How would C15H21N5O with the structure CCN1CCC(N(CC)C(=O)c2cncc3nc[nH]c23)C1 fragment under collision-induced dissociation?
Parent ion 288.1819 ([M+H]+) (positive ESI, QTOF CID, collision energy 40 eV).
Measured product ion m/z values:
  148.0501	3
  146.0348	100
  145.0515	4
  143.1553	5
  137.0705	2
  118.0403	41
  98.0966	54
  96.0811	3
  95.0242	9
  70.0659	12
CCS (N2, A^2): 168.9
